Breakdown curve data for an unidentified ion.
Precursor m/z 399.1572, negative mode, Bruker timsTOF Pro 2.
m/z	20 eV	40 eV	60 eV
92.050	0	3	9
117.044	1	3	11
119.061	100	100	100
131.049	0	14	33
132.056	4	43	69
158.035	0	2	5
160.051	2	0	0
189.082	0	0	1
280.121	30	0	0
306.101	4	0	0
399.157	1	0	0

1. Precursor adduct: [M-H]-
2. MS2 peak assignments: 280.121 C15H14N5O-; 132.056 C7H6N3-; 119.061 C7H7N2-; 117.044 C7H5N2-
3. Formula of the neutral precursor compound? C22H20N6O2
4. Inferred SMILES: O=C(Nc1ccccc1)Nc1ccc(-c2noc(C3CCc4cn[nH]c4C3)n2)cc1
